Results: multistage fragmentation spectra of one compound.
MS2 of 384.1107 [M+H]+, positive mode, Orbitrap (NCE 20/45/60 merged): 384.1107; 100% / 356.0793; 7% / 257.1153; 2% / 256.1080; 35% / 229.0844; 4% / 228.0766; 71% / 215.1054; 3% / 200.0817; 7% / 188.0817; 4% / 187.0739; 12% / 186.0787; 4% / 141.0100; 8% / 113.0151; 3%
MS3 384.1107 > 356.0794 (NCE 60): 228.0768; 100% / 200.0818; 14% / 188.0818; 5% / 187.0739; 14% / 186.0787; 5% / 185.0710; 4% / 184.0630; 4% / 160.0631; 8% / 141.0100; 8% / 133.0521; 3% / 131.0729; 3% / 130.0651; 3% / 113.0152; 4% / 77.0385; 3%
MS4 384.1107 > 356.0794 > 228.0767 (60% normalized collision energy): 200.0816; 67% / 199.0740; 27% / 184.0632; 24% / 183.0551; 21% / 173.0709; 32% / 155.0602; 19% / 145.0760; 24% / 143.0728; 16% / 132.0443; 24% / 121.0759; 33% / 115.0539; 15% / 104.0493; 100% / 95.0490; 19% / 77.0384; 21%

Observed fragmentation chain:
C20H19ClN3O3+ -(C2H4)-> C18H15ClN3O3+ -(C6H5ClO)-> C12H10N3O2+
Formula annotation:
C20H18ClN3O3
Any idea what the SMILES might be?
c1(OCC)ccc(-c2cccc(NC(=O)COc3ccc(Cl)cc3)c2)nn1
